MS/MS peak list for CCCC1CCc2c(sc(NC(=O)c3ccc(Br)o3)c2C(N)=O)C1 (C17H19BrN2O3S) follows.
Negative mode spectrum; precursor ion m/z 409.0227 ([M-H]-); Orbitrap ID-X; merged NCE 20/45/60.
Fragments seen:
78.9180 100
409.0210 45
220.0785 22
150.0005 13
41.9979 11
263.0841 3
233.0117 3
